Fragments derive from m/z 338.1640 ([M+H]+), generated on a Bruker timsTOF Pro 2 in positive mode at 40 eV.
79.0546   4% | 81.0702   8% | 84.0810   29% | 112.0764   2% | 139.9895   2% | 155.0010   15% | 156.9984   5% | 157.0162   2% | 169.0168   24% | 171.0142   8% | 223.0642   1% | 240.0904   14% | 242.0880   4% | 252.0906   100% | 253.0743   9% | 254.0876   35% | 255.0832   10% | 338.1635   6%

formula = C17H24ClN3O2
fragments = 253.0743 C12H14ClN2O2+, 252.0906 C12H15ClN3O+, 240.0904 C11H15ClN3O+, 169.0168 C7H6ClN2O+, 155.0010 C6H4ClN2O+, 84.0810 C5H10N+, 81.0702 C6H9+, 79.0546 C6H7+
smiles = O=C(c1cnc(NCCC2CCCO2)c(Cl)c1)N1CCCCC1
